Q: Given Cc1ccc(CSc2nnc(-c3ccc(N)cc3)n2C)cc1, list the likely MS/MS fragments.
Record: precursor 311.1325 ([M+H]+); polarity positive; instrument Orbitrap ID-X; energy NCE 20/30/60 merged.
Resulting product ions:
               Mass  relative abundance               label
           207.0698                 100           C9H11N4S+
           105.0696                  79               C8H9+
           311.1320                  76          C17H19N4S+
            79.0540                   6               C6H7+
           151.0322                   6
            57.0446                   4
           134.0710                   4
           107.0601                   4
           118.0524                   4
           148.0867                   3
           103.0540                   3               C8H7+
           205.0542                   3            C9H9N4S+
           110.9895                   2
           119.0602                   2
